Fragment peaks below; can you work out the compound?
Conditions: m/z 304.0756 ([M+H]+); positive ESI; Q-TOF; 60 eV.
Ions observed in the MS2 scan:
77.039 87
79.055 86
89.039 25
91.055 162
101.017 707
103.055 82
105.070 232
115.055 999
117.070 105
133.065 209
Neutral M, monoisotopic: 303.0678. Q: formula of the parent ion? C14H14N3O3S+. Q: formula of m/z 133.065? C9H9O+. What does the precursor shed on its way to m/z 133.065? C5H5N3O2S. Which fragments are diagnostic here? 91.055 = benzyl/tropylium; 77.039 = phenyl. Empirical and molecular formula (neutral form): C14H13N3O3S. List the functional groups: carboxylic acid, amide, benzene ring. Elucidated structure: Cc1nnsc1C(=O)NC1CC(C(=O)O)c2ccccc21.
